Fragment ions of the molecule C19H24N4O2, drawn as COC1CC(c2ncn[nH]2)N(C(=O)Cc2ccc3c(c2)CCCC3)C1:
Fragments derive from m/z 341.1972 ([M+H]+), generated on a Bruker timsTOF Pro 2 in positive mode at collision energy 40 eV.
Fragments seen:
High (>30%): m/z 169.1092, 145.1020, 137.0828
Mid (5-30%): m/z 120.0566, 117.0708, 100.0765, 96.0565, 70.0415
Low (<5%): m/z 130.0783, 105.0706, 74.0611, 68.0509
CCS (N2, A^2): 183.5
